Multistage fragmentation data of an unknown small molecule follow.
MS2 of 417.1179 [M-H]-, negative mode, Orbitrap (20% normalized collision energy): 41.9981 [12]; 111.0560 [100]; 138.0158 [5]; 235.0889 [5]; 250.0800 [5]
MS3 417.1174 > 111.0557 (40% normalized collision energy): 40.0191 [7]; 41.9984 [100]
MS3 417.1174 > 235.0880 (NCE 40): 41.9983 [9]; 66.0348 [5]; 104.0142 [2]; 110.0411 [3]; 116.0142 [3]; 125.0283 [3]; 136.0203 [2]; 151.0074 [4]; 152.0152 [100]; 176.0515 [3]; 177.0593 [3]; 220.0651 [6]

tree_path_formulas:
C20H16F3N4O3- -(C15H9F3N2O2)-> C5H7N2O-
Question: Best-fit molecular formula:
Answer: C20H17F3N4O3
Question: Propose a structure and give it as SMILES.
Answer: COc1ccc(NC(=O)N2CCCC2c2nc(-c3ccc(F)cc3F)no2)cc1F
